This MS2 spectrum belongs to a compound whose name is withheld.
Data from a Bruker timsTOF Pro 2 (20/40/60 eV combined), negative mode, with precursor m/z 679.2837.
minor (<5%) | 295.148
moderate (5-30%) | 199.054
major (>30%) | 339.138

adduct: [2M-H]-
fragments: 339.138 C16H23N2O4S-; 295.148 C15H23N2O2S-; 199.054 C8H11N2O2S-
formula: C16H24N2O4S
smiles: CN(C)c1cccc(S(=O)(=O)N2CCC(CCC(=O)O)CC2)c1
